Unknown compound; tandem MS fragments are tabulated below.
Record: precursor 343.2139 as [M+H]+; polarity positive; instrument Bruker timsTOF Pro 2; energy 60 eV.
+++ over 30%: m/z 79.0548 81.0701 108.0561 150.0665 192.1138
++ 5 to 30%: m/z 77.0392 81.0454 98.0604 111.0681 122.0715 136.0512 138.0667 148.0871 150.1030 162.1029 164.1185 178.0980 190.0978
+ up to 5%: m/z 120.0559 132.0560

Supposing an [M+H]+ ion, M works out to 343.2139 - 1.0073 = 342.2066 Da.
Elemental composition C19H26N4O2 (+3.1 ppm, RDBE 9), picked from 32 formulas within 10 ppm.
With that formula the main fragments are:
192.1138 C10H14N3O+, loss of C9H13NO
190.0978 C10H12N3O+, loss of C9H15NO
178.0980 C9H12N3O+, loss of C10H15NO
164.1185 C9H14N3+, loss of C10H13NO2
150.0665 C7H8N3O+, loss of C12H19NO
122.0715 C6H8N3+, loss of C13H19NO2
108.0561 C5H6N3+, loss of C14H21NO2
81.0701 C6H9+, loss of C13H18N4O2
79.0548 C6H7+, loss of C13H20N4O2
Fragment-to-structure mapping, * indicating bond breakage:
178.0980 *OC(*)c1ccnc(N2CCCC2)n1
164.1185 *C(*)c1ccnc(N2CCCC2)n1
81.0701 *C1CC1C1CC1
79.0548 *C1CC1C1CC1
Confirmed: N1(c2nccc(C3CN(C(=O)C4CC4C4CC4)CCO3)n2)CCCC1 (C19H26N4O2).
